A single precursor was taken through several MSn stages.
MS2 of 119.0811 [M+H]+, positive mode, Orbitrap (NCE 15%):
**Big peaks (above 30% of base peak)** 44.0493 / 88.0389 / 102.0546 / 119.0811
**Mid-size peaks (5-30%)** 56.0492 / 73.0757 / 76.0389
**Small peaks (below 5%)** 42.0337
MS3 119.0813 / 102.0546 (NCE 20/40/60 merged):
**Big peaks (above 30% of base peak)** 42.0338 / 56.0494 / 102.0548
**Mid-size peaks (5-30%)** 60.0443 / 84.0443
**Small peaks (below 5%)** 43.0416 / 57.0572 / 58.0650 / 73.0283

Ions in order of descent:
C4H11N2O2+, minus H3N gives C4H8NO2+
Q: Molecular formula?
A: C4H10N2O2
Q: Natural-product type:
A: Amino acids and Peptides > Small peptides
Q: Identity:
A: alpha-Amino-beta-methylaminopropionic acid
Q: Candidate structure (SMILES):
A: CNCC(N)C(=O)O
